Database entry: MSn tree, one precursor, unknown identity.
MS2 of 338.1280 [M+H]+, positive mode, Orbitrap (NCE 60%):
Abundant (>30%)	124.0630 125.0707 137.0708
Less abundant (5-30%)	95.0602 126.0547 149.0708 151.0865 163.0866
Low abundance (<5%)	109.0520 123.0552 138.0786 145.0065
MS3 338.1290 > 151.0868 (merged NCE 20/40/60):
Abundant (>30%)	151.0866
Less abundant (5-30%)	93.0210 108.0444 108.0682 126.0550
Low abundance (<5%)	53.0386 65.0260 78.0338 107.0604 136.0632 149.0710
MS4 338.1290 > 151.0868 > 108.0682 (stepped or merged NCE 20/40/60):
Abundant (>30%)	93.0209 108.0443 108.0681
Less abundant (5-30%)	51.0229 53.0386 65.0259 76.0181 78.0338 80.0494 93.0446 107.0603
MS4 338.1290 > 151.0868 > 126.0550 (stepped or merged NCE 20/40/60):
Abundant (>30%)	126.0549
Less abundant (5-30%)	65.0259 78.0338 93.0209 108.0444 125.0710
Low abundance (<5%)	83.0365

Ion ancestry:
C14H20N5O3S+ -(C6H9N3O2S)-> C8H11N2O+ -(C2H3O)-> C6H8N2+
1. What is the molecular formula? C14H19N5O3S
2. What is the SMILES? COc1ccnc(N2CCN(S(=O)(=O)c3cn[nH]c3C)CC2)c1
